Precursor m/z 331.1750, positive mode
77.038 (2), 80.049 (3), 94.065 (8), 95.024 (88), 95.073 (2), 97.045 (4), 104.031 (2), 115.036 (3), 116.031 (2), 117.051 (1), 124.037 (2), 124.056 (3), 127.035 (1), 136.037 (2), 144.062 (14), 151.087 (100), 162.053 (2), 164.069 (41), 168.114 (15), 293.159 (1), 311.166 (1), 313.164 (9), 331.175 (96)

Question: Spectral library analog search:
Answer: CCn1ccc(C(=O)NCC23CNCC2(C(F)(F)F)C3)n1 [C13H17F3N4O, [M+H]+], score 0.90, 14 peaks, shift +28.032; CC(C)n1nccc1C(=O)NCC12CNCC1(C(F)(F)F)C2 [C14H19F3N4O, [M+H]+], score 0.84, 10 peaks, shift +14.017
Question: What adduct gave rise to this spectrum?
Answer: [M+H]+
Question: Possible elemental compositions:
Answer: C15H21F3N4O (+3.0 ppm), C11H28FN4O2PS (+6.8 ppm), C14H29ClF2N2S (-9.3 ppm); 42 CHNOPSFCl formulas within 10 ppm
Question: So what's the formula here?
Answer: C15H21F3N4O
Question: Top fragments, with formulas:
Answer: 164.069 C7H9F3N+, 151.087 C8H11N2O+, 95.024 C4H3N2O+
Question: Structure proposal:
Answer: CC(C)Cn1ccc(C(=O)NCC23CNCC2(C(F)(F)F)C3)n1
Question: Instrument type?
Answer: Bruker timsTOF Pro 2
Question: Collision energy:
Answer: stepped 20/40/60 eV
Question: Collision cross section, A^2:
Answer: 176.3
